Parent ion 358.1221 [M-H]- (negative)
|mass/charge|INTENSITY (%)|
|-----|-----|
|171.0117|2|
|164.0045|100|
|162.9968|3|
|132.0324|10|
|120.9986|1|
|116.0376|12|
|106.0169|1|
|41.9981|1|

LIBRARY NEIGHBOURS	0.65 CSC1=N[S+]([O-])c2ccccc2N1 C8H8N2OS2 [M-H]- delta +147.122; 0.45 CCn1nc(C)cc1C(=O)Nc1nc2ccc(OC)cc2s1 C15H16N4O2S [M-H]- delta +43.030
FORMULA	C18H21N3O3S
FRAGMENTS	164.0045 C7H4N2OS-; 162.9968 C7H3N2OS-; 116.0376 C7H4N2-
CLASS	Benzimidazoles / Sulfinylbenzimidazoles
NAME	Rabeprazole
SMILES	c1([S+]([O-])Cc2nccc(OCCCOC)c2C)nc2ccccc2[nH]1
INSTRUMENT	Orbitrap ID-X
COLLISION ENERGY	NCE 60%
